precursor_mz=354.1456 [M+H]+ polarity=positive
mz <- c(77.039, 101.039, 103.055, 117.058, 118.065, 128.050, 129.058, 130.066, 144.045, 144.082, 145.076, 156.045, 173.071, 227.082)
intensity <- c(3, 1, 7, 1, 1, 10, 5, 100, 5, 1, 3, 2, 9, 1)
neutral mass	353.1376
candidate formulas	C15H26F2NO2PS (-1.9 ppm), C19H19N3O4 (+2.2 ppm), C10H24N7O3PS (-4.5 ppm); 64 CHNOPSFCl formulas within 10 ppm
formula	C19H19N3O4
fragments	173.071 C10H9N2O+, 144.045 C9H6NO+, 130.066 C9H8N+, 129.058 C9H7N+, 128.050 C9H6N+, 77.039 C6H5+
groups	amide; benzene ring; indole; morpholine; furan
smiles	NC(=O)c1cn(CC(=O)N2CCOCC2c2ccco2)c2ccccc12
name	1-{2-[3-(furan-2-yl)morpholin-4-yl]-2-oxoethyl}-1H-indole-3-carboxamide
instrument	Bruker timsTOF Pro 2
collision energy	60 eV
ccs	186.2
